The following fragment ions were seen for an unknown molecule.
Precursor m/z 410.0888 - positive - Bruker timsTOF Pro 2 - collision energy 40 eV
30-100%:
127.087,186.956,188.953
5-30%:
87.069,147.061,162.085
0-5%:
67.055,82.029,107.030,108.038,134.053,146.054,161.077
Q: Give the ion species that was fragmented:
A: [M+H]+
Q: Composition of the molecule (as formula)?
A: C18H21BrFN3O2
Q: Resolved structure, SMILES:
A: CN(C)Cc1cc(C(=O)NC(CC2CC2)c2cc(F)cc(Br)c2)no1
Q: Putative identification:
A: N-[1-(3-bromo-5-fluorophenyl)-2-cyclopropylethyl]-5-[(dimethylamino)methyl]-1,2-oxazole-3-carboxamide
